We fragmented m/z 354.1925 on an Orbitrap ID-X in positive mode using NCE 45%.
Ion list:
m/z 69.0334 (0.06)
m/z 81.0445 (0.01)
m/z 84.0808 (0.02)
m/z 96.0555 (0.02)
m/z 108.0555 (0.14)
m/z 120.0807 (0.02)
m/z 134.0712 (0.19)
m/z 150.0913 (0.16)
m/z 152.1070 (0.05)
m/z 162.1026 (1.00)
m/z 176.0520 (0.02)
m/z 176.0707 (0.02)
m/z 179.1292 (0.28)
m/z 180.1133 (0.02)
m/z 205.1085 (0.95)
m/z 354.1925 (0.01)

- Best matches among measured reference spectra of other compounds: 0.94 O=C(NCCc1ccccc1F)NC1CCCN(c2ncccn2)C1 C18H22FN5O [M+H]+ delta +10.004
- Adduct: [M+H]+
- Anyone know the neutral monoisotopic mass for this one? 353.1852
- Possible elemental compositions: C19H23N5O2 (+0.1 ppm), C14H26F3N5S (-2.5 ppm), C16H29F2NO3S (+4.5 ppm); 17 CHNOPSFCl formulas within 5 ppm
- Which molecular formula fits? C19H23N5O2
- For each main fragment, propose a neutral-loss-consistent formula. 205.1085 C10H13N4O+; 179.1292 C9H15N4+; 162.1026 C9H12N3+
- What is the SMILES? C1C(NC(=O)C2CCOC2c2cccnc2)CCCN1c1cccnn1
